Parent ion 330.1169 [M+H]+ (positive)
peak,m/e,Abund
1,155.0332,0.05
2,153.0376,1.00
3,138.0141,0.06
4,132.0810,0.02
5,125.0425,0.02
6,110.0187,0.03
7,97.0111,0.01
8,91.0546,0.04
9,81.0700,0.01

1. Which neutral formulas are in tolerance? C18H19NO3S (+3.2 ppm), C10H15N7O6 (+3.8 ppm), C7H16F5N5O4 (-8.0 ppm); 54 CHNOPSFCl formulas within 10 ppm
2. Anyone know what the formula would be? C18H19NO3S
3. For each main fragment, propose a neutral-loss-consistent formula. 153.0376 C8H9OS+, 138.0141 C7H6OS+, 91.0546 C7H7+
4. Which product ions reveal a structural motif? 91.0546 = benzyl/tropylium
5. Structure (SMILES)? C1CC(C(=O)O)c2ccccc2N1C(=O)c1cc(C)c(CC)s1
6. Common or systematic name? 1-(5-ethyl-4-methylthiophene-2-carbonyl)-1,2,3,4-tetrahydroquinoline-4-carboxylic acid
7. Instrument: Bruker timsTOF Pro 2
8. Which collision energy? 40 eV
9. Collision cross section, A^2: 174.2
